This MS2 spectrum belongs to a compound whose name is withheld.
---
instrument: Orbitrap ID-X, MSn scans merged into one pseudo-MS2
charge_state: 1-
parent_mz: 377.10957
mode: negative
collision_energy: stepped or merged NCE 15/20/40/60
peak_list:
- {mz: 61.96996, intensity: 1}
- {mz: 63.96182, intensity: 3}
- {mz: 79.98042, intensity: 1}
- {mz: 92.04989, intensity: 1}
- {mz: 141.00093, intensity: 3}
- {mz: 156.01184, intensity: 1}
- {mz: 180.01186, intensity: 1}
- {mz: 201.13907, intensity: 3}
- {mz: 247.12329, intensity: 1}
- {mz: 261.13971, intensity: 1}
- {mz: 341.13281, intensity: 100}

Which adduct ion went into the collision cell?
[M+Cl]-
What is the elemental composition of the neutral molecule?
C19H22N2O2S
Structural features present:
aniline nitrogen, sulfonamide, benzene ring
Resolved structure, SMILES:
CC(C)c1cccc(C(C)C)c1NC1=NS(=O)(=O)c2ccccc21
